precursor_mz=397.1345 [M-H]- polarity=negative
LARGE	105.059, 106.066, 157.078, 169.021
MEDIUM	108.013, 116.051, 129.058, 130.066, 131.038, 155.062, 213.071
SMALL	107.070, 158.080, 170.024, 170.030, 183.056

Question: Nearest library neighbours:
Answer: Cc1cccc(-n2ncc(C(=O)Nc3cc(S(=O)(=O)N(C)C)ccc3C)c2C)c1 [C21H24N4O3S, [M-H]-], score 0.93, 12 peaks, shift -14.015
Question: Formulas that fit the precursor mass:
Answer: C20H22N4O3S (+1.3 ppm), C10H20F2N10O3S (+2.3 ppm), C15H29Cl2N4O2P (+3.2 ppm), C16H26F3N2O2PS (+3.3 ppm), C13H19FN10O2S (+5.2 ppm); 144 CHNOPSFCl formulas within 10 ppm
Question: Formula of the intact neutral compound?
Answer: C20H22N4O3S
Question: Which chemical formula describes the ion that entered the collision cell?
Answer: C20H21N4O3S-
Question: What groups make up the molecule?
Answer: amide; sulfonamide; benzene ring; pyrazole
Question: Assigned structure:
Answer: Cc1ccc(S(=O)(=O)N(C)C)cc1NC(=O)c1cnn(-c2ccccc2C)c1
Question: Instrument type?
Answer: Bruker timsTOF Pro 2
Question: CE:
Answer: 60 eV
Question: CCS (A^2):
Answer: 203.9
